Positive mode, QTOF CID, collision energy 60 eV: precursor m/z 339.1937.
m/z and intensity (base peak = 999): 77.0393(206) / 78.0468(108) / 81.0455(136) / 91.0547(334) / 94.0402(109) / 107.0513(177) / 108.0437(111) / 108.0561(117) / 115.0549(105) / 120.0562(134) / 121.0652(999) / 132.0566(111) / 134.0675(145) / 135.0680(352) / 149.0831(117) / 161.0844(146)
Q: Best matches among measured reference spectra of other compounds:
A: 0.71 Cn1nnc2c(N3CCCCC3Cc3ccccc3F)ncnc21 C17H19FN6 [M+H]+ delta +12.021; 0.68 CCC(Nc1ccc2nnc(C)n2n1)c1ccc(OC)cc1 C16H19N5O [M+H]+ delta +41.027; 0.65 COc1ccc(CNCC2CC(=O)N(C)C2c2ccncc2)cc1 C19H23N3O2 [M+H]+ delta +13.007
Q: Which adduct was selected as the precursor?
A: [M+H]+
Q: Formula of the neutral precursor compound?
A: C18H22N6O
Q: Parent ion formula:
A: C18H23N6O+
Q: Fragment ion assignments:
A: 121.0652 C8H9O+; 115.0549 C9H7+; 107.0513 C7H7O+; 91.0547 C7H7+; 78.0468 C6H6+; 77.0393 C6H5+
Q: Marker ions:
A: 121.0652 = methoxybenzyl; 107.0513 = hydroxybenzyl; 91.0547 = benzyl/tropylium; 77.0393 = phenyl
Q: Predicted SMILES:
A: C1CCC(Cc2ccc(OC)cc2)N(c2ncnc3c2nnn3C)C1
Q: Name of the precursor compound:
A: 2-[(4-methoxyphenyl)methyl]-1-{3-methyl-3H-[1,2,3]triazolo[4,5-d]pyrimidin-7-yl}piperidine
